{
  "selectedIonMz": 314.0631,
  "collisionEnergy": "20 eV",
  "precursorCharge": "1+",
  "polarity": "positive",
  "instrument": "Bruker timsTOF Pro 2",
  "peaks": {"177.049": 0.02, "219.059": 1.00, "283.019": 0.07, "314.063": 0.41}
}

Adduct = [M+H]+
Formula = C12H15N3O3S2
Smiles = CNS(=O)(=O)Cc1nc2sc3c(c2c(=O)[nH]1)CCCC3
